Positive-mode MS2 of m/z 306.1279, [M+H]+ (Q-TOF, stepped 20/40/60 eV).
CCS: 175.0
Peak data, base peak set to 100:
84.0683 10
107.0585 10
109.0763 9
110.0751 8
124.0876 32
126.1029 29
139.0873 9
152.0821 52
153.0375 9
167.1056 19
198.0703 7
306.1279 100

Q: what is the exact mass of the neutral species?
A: 305.1198
Q: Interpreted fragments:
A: 152.0821 C7H10N3O+, 126.1029 C6H12N3+, 124.0876 C6H10N3+
Q: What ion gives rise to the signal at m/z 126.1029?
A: C6H12N3+
Q: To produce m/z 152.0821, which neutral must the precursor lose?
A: C8H10OS
Q: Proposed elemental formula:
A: C15H19N3O2S
Q: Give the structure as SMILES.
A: COc1ccc(SCC(=O)Nc2c(C)nn(C)c2C)cc1
